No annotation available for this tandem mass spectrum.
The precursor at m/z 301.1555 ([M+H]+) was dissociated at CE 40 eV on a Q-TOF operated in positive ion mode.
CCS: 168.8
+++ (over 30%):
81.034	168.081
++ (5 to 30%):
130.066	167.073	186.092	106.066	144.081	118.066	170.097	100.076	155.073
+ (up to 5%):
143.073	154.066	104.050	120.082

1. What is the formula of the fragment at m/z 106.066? C7H8N+
2. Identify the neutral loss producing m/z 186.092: C5H9NO2
3. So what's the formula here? C17H20N2O3
4. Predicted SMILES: O=C(CN(Cc1ccco1)c1ccccc1)N1CCOCC1
5. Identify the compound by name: 2-{[(furan-2-yl)methyl](phenyl)amino}-1-(morpholin-4-yl)ethan-1-one
